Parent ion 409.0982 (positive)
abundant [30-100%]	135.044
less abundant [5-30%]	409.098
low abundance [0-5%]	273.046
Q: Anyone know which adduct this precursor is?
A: [M+H]+
Q: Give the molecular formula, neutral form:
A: C19H21ClN2O4S
Q: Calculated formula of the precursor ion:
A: C19H22ClN2O4S+
Q: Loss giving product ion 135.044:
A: C11H15ClN2O2S
Q: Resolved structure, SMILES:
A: c1c(CN2CCN(S(=O)(=O)Cc3ccccc3Cl)CC2)ccc2c1OCO2
Q: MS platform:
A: Orbitrap ID-X
Q: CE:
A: NCE 15
